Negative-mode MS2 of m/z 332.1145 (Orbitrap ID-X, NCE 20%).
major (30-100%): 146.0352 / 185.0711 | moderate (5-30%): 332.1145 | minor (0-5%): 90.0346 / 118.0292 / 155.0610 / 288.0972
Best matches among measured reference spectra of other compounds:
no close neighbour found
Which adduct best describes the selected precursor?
[M-H]-
Which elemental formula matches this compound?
C18H15N5O2
What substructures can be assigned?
amide; benzene ring; indole
Putative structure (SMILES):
O=C(NCCn1nnc2ccccc2c1=O)c1c[nH]c2ccccc12
